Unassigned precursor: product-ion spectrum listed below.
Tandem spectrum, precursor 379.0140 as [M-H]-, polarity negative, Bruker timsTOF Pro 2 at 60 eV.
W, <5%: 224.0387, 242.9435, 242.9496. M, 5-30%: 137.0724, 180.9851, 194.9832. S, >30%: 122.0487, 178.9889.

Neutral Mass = 380.0209
Precursor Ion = C14H11ClF3N2O3S-
Fragments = 137.0724 C7H9N2O-, 122.0487 C6H6N2O-
Formula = C14H12ClF3N2O3S
Rdbe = 8
Groups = aniline nitrogen, sulfonamide, benzene ring, pyridine, trifluoromethyl, aryl chloride
Smiles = Cc1ccn(C)c(=O)c1NS(=O)(=O)c1cc(Cl)cc(C(F)(F)F)c1
